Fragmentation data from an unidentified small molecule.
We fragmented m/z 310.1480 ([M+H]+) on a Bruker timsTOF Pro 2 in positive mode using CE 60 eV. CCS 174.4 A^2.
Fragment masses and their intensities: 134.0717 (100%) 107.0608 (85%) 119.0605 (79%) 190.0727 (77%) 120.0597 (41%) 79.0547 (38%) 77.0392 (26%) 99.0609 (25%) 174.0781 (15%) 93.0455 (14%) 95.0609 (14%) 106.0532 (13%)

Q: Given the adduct [M+H]+, what is the neutral mass? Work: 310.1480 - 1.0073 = 309.1407 Da.
10 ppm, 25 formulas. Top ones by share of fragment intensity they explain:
C16H21ClFN3 -0.3 ppm, 85%
C14H17F2N5O +2.0 ppm, 92%
C14H20FN5S -5.2 ppm, 85%
C13H19N5O4 -9.6 ppm, 87%
m/z 99.0609 is explained by C14H17F2N5O as C6H8F+; no subformula of C13H19N5O4 matches it.
Fragment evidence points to C14H17F2N5O; deviation +2.0 ppm, 8 rings plus double bonds.
Peak-by-peak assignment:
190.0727 C8H8N5O+, loss of C6H10F2
99.0609 C6H8F+, loss of C8H10FN5O
79.0547 C6H7+, loss of C8H11F2N5O
Assign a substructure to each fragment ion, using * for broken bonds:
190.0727 *C(=O)Nc1cc(-c2nccn2C)n[nH]1
We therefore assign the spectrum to Cn1ccnc1-c1cc(NC(=O)C2(C(F)F)CCCC2)[nH]n1, a compound of formula C14H17F2N5O.
